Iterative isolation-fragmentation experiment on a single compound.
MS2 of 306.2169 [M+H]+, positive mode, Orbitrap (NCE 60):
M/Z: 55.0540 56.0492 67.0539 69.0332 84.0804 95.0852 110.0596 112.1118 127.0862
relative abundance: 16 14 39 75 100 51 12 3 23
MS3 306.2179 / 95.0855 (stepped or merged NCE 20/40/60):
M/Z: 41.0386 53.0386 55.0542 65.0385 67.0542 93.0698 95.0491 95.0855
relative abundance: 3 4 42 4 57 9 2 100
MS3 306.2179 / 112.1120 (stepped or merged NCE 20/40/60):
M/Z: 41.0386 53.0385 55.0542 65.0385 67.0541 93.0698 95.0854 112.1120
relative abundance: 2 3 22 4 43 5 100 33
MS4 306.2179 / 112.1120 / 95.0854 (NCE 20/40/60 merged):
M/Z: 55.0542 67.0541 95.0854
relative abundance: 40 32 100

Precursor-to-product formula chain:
C17H28N3O2+, minus C10H17N3O2 gives C7H11+
C17H28N3O2+, minus C10H14N2O2 gives C7H14N+, minus H3N gives C7H11+
Composition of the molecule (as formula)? C17H27N3O2
Any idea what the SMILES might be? O=C(NCC1=CCCCC1)NC1CCN(C(=O)C2CC2)CC1
